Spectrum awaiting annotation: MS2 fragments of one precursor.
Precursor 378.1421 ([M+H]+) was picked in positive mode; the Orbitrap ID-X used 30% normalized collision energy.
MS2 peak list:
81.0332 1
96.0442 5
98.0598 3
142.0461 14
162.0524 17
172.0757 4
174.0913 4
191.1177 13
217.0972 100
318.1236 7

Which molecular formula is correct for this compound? C19H18F3N3O2
Predicted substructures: lactam, urea, benzene ring, trifluoromethyl
Best-matching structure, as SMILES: O=C(NCC1CC(=O)N(c2ccccc2)C1)Nc1ccccc1C(F)(F)F
